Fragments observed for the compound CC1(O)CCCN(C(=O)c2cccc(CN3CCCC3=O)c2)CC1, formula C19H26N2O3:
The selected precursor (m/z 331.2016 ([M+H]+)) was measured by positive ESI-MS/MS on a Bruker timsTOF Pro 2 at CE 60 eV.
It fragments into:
91.055=54% = C7H7+
98.061=25% = C5H8NO+
117.070=6% = C9H9+
118.066=9% = C8H8N+
119.050=100% = C8H7O+
128.063=4% = C10H8+
129.070=7% = C10H9+
131.074=5% = C9H9N+
146.098=7% = C10H12N+
174.092=7% = C11H12NO+
202.087=7% = C12H12NO2+
CCS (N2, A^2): 176.7
